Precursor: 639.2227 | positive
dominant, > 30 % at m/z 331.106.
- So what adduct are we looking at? [2M+Na]+
- What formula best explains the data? C18H16N2O3
- MS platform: Bruker timsTOF Pro 2
- Energy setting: stepped 20/40/60 eV
- Collision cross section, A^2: 250.1
